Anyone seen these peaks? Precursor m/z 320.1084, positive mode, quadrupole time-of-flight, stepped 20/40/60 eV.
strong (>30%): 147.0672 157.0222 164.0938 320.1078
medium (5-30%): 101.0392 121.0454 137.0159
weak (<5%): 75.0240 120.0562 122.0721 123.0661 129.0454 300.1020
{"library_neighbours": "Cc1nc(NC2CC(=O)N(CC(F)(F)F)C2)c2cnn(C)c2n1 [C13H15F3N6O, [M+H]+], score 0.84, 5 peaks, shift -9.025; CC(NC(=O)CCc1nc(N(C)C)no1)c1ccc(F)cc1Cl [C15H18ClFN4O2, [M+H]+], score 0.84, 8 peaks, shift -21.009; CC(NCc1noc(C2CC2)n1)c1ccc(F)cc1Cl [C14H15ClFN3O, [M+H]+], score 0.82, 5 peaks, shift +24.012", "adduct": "[M+H]+", "neutral_mass": "319.1000", "formula": "C15H15ClFN5", "fragments": "164.0938 C7H10N5+, 157.0222 C8H7ClF+, 147.0672 C7H7N4+", "smiles": "Cc1nc(NC(C)c2ccc(F)cc2Cl)c2cnn(C)c2n1"}
